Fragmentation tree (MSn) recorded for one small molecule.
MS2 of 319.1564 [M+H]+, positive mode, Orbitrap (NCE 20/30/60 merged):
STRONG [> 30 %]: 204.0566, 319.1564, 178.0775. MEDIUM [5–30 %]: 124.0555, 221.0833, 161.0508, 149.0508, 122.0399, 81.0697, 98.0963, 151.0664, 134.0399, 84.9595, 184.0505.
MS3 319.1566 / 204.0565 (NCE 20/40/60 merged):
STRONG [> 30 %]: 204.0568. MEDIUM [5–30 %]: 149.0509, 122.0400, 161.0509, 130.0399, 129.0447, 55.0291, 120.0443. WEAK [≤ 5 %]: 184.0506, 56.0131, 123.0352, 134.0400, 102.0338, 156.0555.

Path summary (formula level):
C16H20FN4O2+, minus C6H13NO gives C10H7FN3O+
Which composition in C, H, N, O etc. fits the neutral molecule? C16H19FN4O2. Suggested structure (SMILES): N(C(=O)NC1CCC(O)CC1)c1cnn(-c2ccccc2F)c1.
